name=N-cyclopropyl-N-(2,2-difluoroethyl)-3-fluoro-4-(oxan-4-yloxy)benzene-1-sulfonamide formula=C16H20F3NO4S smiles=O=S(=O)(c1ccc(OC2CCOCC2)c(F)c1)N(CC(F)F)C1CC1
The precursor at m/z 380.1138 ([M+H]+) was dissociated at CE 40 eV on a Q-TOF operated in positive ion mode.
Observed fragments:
[174.987, 100]|[158.992, 9]|[139.031, 36]|[129.035, 4]|[127.020, 47]|[120.063, 21]|[111.025, 77]|[109.029, 5]|[85.065, 16]|[83.030, 16]|[67.055, 2]
Collision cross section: 184.2
